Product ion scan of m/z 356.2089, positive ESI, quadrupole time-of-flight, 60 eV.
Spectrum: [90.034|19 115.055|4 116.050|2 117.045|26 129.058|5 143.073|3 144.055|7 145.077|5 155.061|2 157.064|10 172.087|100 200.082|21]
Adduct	[M+H]+
Neutral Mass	355.2008
Precursor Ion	C19H26N5O2+
Fragments	200.082 C11H10N3O+; 172.087 C10H10N3+; 157.064 C11H9O+; 117.045 C7H5N2+; 90.034 C6H4N+
Formula	C19H25N5O2
Rdbe	10
Groups	amide; benzene ring; piperazine
Smiles	CCc1nc(-c2ccc(C(=O)N3CCN(C(=O)C(C)C)CC3)cc2)n[nH]1
